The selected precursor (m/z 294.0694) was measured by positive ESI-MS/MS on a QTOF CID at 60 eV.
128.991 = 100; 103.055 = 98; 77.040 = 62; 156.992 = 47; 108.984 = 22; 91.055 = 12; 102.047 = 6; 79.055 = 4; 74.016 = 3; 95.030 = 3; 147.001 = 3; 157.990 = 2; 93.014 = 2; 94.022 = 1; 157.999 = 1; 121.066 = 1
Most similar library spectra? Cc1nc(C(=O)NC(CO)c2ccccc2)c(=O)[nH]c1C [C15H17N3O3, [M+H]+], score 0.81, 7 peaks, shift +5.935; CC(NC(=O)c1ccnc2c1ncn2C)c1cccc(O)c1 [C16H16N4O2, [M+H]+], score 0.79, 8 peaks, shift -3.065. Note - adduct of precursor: [M+H]+. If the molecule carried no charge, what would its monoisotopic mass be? 293.0619. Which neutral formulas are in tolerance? C15H13ClFNO2 (+0.8 ppm), C13H9F2N3O3 (+3.2 ppm), C9H16N3O4PS (+7.5 ppm), C8H18ClF2N3S2 (+7.7 ppm), C12H11N3O6 (-9.1 ppm); 46 CHNOPSFCl formulas within 10 ppm. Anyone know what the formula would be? C15H13ClFNO2. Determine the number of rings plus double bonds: 9. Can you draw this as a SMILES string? O=C(NC(CO)c1ccccc1)c1ccc(F)c(Cl)c1.
